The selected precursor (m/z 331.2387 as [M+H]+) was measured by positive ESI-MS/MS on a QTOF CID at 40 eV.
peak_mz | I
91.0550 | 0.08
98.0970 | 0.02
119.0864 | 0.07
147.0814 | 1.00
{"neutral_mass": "330.2307", "candidate_formulas": "C13H30N8S (0.0 ppm), C20H30N2O2 (+2.1 ppm), C19H35ClO2 (-3.4 ppm), C15H30F4N2O (+6.0 ppm), C15H28F2N6 (-8.9 ppm); 13 CHNOPSFCl formulas within 10 ppm", "formula": "C20H30N2O2", "fragments": "147.0814 C10H11O+; 119.0864 C9H11+; 91.0550 C7H7+", "name": "2-methyl-N-({1-[4-(propan-2-yl)benzoyl]piperidin-3-yl}methyl)propanamide", "smiles": "CC(C)C(=O)NCC1CCCN(C(=O)c2ccc(C(C)C)cc2)C1"}
